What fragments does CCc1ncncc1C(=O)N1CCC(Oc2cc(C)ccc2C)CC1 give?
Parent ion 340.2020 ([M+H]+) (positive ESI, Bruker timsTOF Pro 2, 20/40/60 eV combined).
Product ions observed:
# Product m/z	I	assignment
80.0496	0.165	C5H6N+
82.0653	0.121	C5H8N+
84.0810	0.305	C5H10N+
107.0606	0.149	C6H7N2+
108.0447	0.146	C6H6NO+
109.0763	0.024	C6H9N2+
110.0602	0.061	C6H8NO+
123.0809	0.062	C8H11O+
135.0558	0.861	C7H7N2O+
137.0713	0.125	C7H9N2O+
178.0978	0.028	C9H12N3O+
190.0986	0.026	C10H12N3O+
204.1384	0.027	C13H18NO+
206.1544	0.262	C13H20NO+
218.1294	0.314	C12H16N3O+
340.2031	1.000	C20H26N3O2+
CCS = 191.2
